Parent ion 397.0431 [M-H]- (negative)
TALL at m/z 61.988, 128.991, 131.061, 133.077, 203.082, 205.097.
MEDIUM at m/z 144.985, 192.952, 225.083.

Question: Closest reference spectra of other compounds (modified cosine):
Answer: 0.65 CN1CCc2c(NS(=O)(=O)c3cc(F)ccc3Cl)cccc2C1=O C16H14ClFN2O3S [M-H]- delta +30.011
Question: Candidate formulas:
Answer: C17H16ClFN2O4S (+0.1 ppm), C23H8F2N2O3 (+0.2 ppm), C17H13ClF6O2 (-1.1 ppm); 125 CHNOPSFCl formulas within 5 ppm
Question: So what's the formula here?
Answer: C17H16ClFN2O4S
Question: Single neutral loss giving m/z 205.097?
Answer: C6H2ClFO2S
Question: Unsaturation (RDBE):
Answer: 10
Question: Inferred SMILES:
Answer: COCC(=O)N1CCc2c(NS(=O)(=O)c3cc(F)ccc3Cl)cccc21
Question: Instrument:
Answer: Orbitrap ID-X
Question: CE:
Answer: NCE 60%
